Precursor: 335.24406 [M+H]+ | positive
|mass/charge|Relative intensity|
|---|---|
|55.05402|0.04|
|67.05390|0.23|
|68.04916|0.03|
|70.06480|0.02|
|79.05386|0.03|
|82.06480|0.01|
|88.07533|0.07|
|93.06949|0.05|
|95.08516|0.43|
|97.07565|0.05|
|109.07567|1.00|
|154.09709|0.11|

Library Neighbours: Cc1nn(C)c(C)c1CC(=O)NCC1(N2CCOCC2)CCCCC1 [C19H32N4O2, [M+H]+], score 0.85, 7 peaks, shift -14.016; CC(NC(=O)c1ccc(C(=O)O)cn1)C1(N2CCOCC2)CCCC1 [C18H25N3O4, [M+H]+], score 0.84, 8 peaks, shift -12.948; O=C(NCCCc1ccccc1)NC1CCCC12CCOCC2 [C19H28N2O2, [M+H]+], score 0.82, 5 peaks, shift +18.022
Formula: C18H30N4O2
Smiles: Cc1cc(C)n(CC(=O)NCC2(N3CCOCC3)CCCCC2)n1
Instrument: Orbitrap ID-X
Collision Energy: NCE 60
